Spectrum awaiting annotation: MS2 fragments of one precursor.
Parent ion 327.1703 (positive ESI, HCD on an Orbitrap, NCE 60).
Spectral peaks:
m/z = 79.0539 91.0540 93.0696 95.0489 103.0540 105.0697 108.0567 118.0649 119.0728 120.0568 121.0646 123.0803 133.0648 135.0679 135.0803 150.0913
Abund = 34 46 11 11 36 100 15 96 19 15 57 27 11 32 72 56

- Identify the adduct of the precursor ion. [M+H-H2O]+
- Formula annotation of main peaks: 135.0803 C9H11O+, 118.0649 C8H8N+, 105.0697 C8H9+
- Neutral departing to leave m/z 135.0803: C10H12N2O2
- What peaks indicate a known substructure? 91.0540 = benzyl/tropylium
- Anyone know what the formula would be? C19H24N2O4
- Groups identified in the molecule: alcohol, methoxy, urea, benzene ring
- Propose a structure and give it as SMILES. COc1cccc(C(O)CNC(=O)NC(C)c2cccc(OC)c2)c1
